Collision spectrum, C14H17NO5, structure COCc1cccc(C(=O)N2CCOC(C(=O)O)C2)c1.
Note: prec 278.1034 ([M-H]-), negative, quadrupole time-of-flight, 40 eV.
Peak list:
30-100%: 118.0656 [C8H8N-], 190.0872 [C11H12NO2-], 206.0819 [C11H12NO3-]. 5-30%: 146.0619 [C9H8NO-], 165.0539, 208.0974 [C11H14NO3-].
